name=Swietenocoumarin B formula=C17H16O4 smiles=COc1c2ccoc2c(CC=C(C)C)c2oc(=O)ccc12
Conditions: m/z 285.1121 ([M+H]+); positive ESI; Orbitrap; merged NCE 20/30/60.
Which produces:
# tall
186.0316 [C11H6O3+] 229.0499 [C13H9O4+]
# medium
201.0549 [C12H9O3+] 285.1128 [C17H17O4+]
# short
115.0542 145.0649 158.0364 [C10H6O2+] 243.0656 253.0498
